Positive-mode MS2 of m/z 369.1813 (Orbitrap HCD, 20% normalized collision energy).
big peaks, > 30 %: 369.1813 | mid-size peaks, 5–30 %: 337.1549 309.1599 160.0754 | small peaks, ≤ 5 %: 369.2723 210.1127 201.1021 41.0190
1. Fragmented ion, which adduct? [M+H]+
2. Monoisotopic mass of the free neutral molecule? 368.1736
3. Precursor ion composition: C21H25N2O4+
4. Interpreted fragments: 337.1549 C20H21N2O3+; 309.1599 C19H21N2O2+; 160.0754 C10H10NO+
5. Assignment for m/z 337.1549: C20H21N2O3+
6. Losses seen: CH4O (methanol) to 337.1549
7. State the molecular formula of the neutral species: C21H24N2O4
8. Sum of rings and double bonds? 11
9. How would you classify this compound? Organoheterocyclic compounds > Indolizidines
10. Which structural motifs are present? ester, lactam, methoxy, tertiary amine, benzene ring, piperidine, pyrrolidine
11. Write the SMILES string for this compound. COC(=O)C1=COC(C)C2CN3CCC4(C(=O)Nc5ccccc54)C3CC12
12. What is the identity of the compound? Mitraphylline
